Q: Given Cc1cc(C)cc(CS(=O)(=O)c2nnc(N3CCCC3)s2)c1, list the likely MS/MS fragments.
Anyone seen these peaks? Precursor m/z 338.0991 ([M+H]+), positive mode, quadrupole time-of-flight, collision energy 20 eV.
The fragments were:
1) 97.077 = 0.11
2) 119.086 = 0.33 [C9H11+]
3) 274.138 = 1.00
4) 338.100 = 0.39 [C15H20N3O2S2+]
